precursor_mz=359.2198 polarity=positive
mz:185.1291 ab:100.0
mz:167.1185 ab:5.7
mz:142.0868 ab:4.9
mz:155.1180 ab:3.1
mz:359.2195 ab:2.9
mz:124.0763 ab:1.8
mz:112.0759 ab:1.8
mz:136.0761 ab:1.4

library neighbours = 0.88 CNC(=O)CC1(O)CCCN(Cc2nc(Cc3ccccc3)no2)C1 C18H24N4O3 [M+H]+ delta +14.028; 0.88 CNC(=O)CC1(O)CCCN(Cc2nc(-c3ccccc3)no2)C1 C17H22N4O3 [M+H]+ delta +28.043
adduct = [M+H]+
candidate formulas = C18H26N6O2 (+2.2 ppm), C17H31ClN4O2 (-2.9 ppm), C18H34N2OS2 (+3.5 ppm), C19H35O2PS (+8.3 ppm); 40 CHNOPSFCl formulas within 10 ppm
formula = C18H26N6O2
smiles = CNC(=O)CC1(O)CCCN(Cc2nnnn2-c2c(C)cccc2C)C1
instrument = Bruker timsTOF Pro 2
collision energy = 20 eV
ccs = 185.5
